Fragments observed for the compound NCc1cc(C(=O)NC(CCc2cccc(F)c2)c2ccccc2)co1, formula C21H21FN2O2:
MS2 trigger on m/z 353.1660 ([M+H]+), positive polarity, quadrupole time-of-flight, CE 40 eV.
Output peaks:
(81.0343, 0.04);
(91.0552, 1.00);
(97.0290, 0.03) [C5H5O2+];
(107.0135, 0.02) [C6H3O2+];
(109.0291, 0.04) [C6H5O2+];
(109.0457, 0.21) [C7H6F+];
(112.0400, 0.04) [C5H6NO2+];
(115.0548, 0.09);
(117.0706, 0.53);
(124.0401, 0.13) [C6H6NO2+];
(135.0612, 0.43) [C9H8F+];
(141.0663, 0.07) [C6H9N2O2+]
Collision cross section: 180.0
